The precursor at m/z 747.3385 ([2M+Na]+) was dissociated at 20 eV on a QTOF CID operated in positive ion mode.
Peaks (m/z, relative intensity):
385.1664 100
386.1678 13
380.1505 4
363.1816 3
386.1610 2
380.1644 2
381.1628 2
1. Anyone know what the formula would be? C21H22N4O2
2. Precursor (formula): C42H44N8NaO4+
